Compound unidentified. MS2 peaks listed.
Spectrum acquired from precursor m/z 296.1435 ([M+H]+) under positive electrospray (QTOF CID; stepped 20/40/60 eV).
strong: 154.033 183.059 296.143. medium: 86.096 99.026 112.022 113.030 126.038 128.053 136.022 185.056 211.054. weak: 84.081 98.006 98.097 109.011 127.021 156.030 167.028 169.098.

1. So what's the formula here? C14H21N3O2S
2. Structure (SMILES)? CC(C)c1ncsc1C(=O)NCC(=O)N1CCCCC1
